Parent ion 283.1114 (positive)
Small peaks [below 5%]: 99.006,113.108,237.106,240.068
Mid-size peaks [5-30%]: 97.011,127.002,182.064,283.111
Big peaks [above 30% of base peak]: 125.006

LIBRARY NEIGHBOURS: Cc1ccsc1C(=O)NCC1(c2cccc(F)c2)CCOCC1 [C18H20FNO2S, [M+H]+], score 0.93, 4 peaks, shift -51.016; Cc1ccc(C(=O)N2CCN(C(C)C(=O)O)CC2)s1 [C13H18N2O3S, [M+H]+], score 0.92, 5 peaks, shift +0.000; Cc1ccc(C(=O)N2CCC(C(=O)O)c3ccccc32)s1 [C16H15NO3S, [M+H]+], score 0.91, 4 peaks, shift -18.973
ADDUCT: [M+H]+
NEUTRAL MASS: 282.1038
FORMULA: C13H18N2O3S
SMILES: Cc1cscc1C(=O)N1CCCN(CC(=O)O)CC1
INSTRUMENT: Bruker timsTOF Pro 2
COLLISION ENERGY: 20/40/60 eV combined
CCS: 161.9
